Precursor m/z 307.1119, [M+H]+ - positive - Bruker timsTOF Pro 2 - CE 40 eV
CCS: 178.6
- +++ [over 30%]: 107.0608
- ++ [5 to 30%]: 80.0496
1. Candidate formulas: C15H18N2O3S (+2.6 ppm), C12H17ClF2N4O (-4.2 ppm), C11H18N2O8 (-5.5 ppm), C14H21Cl2FN2 (-6.4 ppm); 53 CHNOPSFCl formulas within 10 ppm
2. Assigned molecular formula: C15H18N2O3S
3. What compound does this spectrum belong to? 2-methoxy-4,5-dimethyl-N-[(pyridin-4-yl)methyl]benzene-1-sulfonamide
4. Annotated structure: COc1cc(C)c(C)cc1S(=O)(=O)NCc1ccncc1
